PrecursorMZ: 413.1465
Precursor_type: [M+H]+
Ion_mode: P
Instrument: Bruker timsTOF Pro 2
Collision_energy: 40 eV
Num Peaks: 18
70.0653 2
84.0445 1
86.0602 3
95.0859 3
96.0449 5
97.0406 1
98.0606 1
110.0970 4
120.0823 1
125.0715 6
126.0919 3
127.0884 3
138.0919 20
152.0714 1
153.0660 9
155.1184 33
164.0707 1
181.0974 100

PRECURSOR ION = C15H24F3N4O4S+
FRAGMENTS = 181.0974 C9H13N2O2+, 155.1184 C8H15N2O+, 138.0919 C8H12NO+
FORMULA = C15H23F3N4O4S
RDBE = 5
NAME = 2-oxo-N-(1-trifluoromethanesulfonylpiperidin-4-yl)-[1,3'-bipyrrolidine]-1'-carboxamide
SMILES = O=C(NC1CCN(S(=O)(=O)C(F)(F)F)CC1)N1CCC(N2CCCC2=O)C1
